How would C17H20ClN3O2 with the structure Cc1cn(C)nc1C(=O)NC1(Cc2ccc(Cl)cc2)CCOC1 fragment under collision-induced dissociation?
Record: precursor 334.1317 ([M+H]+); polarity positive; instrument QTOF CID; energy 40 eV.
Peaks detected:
177.047  0.04
142.078  0.07
141.071  0.03
125.016  0.54
123.056  1.00
122.072  0.07
CCS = 175.1
